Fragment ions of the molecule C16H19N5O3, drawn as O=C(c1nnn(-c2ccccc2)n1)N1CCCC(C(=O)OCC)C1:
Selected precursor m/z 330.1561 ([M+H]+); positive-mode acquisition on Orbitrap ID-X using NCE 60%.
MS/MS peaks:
- Strong (> 30 %): 128.0703 [C6H10NO2+], 84.0804 [C5H10N+]
- Medium (5–30 %): 156.1017 [C8H14NO2+], 112.1117 [C7H14N+], 92.0491 [C6H6N+], 65.0382 [C5H5+], 56.0492 [C3H6N+]
- Weak (≤ 5 %): 117.0444, 95.0488 [C6H7O+], 82.0648 [C5H8N+], 67.0538 [C5H7+], 55.0539 [C4H7+]
